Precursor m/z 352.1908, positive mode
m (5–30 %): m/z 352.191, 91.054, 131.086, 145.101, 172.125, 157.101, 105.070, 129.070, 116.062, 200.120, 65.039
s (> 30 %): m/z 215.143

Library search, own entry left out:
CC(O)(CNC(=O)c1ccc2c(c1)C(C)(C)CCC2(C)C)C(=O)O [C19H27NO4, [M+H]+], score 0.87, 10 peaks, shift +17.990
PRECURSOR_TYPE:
[M+H]+
Formulas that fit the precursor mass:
C22H25NO3 (+0.2 ppm), C12H23F2N7O3 (+1.4 ppm), C17H26ClN5O (+2.7 ppm), C15H22FN7O2 (+4.6 ppm); 20 CHNOPSFCl formulas within 5 ppm
Q: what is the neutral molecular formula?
C22H25NO3
Ontology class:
Benzene and substituted derivatives / Anilides
Assigned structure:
CC1(C)CCC(C)(C)c2cc(C(=O)Nc3ccc(C(=O)O)cc3)ccc21
Name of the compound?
4-{[(5,5,8,8-Tetramethyl-5,6,7,8-tetrahydronaphthalen-2-yl)carbonyl]amino}benzoic acid
Instrument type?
Orbitrap ID-X, MSn scans merged into one pseudo-MS2
CE:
NCE 20/40/45/60 merged
